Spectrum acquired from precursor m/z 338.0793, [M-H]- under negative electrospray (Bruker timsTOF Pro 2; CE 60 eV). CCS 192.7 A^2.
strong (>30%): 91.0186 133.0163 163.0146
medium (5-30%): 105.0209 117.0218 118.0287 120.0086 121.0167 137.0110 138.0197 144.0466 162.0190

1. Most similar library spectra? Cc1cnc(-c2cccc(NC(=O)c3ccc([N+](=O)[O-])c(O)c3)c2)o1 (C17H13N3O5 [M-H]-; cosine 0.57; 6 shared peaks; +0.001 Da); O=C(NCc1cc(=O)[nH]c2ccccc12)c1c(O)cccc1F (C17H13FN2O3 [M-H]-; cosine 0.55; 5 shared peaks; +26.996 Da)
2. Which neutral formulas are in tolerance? C17H13N3O5 (+3.1 ppm), C12H19ClF5NS (+5.6 ppm), C12H13F4N3O4 (+7.0 ppm); 84 CHNOPSFCl formulas within 10 ppm
3. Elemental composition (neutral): C17H13N3O5
4. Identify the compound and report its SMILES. O=C(NCc1coc(-c2ccccc2)n1)c1ccc([N+](=O)[O-])c(O)c1
5. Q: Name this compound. 3-hydroxy-4-nitro-N-[(2-phenyl-1,3-oxazol-4-yl)methyl]benzamide
